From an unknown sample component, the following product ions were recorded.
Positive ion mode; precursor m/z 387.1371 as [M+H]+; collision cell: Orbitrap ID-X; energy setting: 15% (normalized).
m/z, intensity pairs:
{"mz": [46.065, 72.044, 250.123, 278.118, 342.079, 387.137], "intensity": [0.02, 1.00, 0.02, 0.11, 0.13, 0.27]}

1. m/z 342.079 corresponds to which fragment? C18H16NO4S+
2. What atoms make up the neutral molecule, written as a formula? C20H22N2O4S
3. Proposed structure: CN(C)C(=O)C1c2ccccc2-c2ccccc2C(C(=O)N(C)C)S1(=O)=O
